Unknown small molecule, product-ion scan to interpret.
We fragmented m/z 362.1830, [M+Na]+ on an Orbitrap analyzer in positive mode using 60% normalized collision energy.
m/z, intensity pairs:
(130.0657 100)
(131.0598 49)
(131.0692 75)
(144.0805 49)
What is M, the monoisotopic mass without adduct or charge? 339.1947
Precursor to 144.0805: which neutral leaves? C10H15N2NaO2
What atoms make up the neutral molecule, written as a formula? C20H25N3O2
Groups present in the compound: amide; lactam; benzene ring
Write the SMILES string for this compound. CCC(C)C(C(=O)NCCn1cccc1)N1Cc2ccccc2C1=O
